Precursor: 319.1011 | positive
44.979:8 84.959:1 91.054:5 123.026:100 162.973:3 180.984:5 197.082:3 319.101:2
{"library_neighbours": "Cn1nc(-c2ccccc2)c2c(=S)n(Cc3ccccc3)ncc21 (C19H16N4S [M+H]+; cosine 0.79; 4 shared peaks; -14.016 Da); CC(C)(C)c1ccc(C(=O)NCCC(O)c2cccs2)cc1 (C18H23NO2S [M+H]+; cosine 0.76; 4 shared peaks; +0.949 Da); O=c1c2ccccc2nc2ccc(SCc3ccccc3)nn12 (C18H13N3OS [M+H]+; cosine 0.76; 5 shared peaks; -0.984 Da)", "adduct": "[M+H]+", "candidate_formulas": "C18H14N4S (-0.3 ppm), C16H16FN2O2P (+1.5 ppm), C9H23ClN4O2S2 (-4.0 ppm), C15H21ClFO2P (-4.2 ppm), C15H20F2OS2 (+4.6 ppm); 34 CHNOPSFCl formulas within 5 ppm", "formula": "C18H14N4S", "precursor_ion": "C18H15N4S+", "fragments": "123.026 C7H7S+; 91.054 C7H7+; 44.979 CHS+", "diagnostic_ions": "91.054 = benzyl/tropylium", "smiles": "c1ccc(CSc2ccc3nnc(-c4ccccc4)n3n2)cc1", "instrument": "Orbitrap ID-X", "collision_energy": "NCE 30"}
